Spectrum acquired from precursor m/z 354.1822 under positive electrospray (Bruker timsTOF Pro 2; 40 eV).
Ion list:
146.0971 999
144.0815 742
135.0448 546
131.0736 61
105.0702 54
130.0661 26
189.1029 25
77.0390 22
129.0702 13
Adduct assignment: [M+H]+. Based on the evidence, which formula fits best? C20H23N3O3. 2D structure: CN1Cc2ccccc2C(NC(=O)N(C)Cc2ccc3c(c2)OCO3)C1. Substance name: 3-[(1,3-dioxaindan-5-yl)methyl]-3-methyl-1-(2-methyl-1,2,3,4-tetrahydroisoquinolin-4-yl)urea.
